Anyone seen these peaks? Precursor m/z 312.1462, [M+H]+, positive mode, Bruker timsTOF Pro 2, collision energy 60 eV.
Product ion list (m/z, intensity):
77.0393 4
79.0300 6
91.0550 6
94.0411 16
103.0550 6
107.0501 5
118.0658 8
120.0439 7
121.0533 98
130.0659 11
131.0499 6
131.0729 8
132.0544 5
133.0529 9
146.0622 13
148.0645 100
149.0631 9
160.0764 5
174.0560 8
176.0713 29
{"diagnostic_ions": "91.0550 = benzyl/tropylium", "formula": "C16H17N5O2", "smiles": "COc1cc2c(cc1OC)CN(c1ccc3nncn3n1)CC2"}
